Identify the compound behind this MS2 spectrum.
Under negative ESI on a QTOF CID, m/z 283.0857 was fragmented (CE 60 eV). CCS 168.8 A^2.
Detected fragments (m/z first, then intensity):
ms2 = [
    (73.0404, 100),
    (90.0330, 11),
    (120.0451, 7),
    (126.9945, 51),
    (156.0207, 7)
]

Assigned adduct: [M-H]-. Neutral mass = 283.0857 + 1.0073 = 284.0930 Da.
Taking C13H17ClN2O3 from the 31 candidates at 10 ppm (+0.7 ppm error, RDBE 6).
Interpretation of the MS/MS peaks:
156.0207 C7H7ClNO-, loss of C6H9NO2
126.9945 C6H4ClO-, loss of C7H12N2O2
120.0451 C7H6NO-, loss of C6H10ClNO2
73.0404 C2H5N2O-, loss of C11H11ClO2
Annotation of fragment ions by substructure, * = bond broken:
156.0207 *NCc1ccc(Cl)cc1O*
126.9945 *Oc1cc(Cl)ccc1*
73.0404 *NCC(=O)N*
Which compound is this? N-[(4-chloro-2-ethoxyphenyl)methyl]-2-acetamidoacetamide, C13H17ClN2O3, SMILES CCOc1cc(Cl)ccc1CNC(=O)CNC(C)=O.
